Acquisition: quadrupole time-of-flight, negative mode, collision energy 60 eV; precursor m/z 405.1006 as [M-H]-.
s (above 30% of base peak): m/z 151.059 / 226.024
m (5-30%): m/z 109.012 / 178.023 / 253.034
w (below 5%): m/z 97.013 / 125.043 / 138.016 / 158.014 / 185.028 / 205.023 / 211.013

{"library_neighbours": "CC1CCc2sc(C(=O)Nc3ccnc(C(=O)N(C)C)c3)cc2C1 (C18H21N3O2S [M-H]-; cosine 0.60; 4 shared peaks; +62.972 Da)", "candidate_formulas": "C13H25ClF2N4O2S2 (+0.8 ppm), C19H17F3N4OS (+0.9 ppm), C15H24FN4O2PS2 (+4.0 ppm); 203 CHNOPSFCl formulas within 10 ppm", "formula": "C19H17F3N4OS", "fragments": "253.034 C10H4F3N4O-; 109.012 C6H5S-", "groups": "amide; benzene ring; thiophene; trifluoromethyl", "smiles": "CC1CCc2sc(C(=O)Nc3ccc(-n4cncn4)cc3C(F)(F)F)cc2C1"}
